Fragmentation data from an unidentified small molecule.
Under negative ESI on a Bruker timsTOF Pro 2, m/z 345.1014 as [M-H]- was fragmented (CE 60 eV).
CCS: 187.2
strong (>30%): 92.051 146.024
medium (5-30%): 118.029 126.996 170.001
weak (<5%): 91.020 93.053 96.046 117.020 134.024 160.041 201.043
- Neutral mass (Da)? 346.1084
- What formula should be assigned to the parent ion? C18H18ClN2O3-
- What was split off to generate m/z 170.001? C11H13NO
- Neutral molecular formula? C18H19ClN2O3
- how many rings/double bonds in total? 10
- Substructures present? amide; phenol; alcohol; benzene ring; pyridine; piperidine; aryl chloride
- Structure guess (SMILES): Oc1ccc(Cl)c(C(=O)N2CCC(O)(Cc3ccncc3)CC2)c1
